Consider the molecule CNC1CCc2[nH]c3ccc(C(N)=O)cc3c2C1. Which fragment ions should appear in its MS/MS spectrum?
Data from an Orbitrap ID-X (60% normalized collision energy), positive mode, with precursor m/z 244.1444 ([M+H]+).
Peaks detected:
44.0131:7[CH2NO+] 128.0620:16[C10H8+] 143.0855:16 154.0650:20[C11H8N+] 155.0729:32[C11H9N+] 167.0730:14[C12H9N+] 168.0808:100[C12H10N+] 170.0964:42[C12H12N+]
